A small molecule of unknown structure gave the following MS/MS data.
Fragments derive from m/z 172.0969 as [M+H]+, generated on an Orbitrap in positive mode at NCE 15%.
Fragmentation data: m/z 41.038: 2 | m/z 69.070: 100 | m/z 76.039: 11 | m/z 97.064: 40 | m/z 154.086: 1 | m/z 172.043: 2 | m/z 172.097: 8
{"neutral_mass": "171.0895", "precursor_ion": "C8H14NO3+", "neutral_losses": "C2H5NO2 (glycine) to 97.064", "formula": "C8H13NO3", "groups": "carboxylic acid, amide", "smiles": "O=C(NCC(=O)O)C1CCCC1"}
